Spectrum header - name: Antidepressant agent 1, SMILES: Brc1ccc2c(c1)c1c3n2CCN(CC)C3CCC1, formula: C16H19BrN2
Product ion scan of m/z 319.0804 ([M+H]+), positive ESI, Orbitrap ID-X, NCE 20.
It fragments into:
72.080 3 C4H10N+
170.097 3 C12H12N+
181.087 3
183.105 3 C13H13N+
184.112 20 C13H14N+
197.120 8 C14H15N+
198.128 7 C14H16N+
225.139 9 C15H17N2+
239.155 10 C16H19N2+
240.162 79 C16H20N2+
248.007 3 C12H11BrN+
276.039 26 C14H15BrN+
319.081 100 C16H20BrN2+
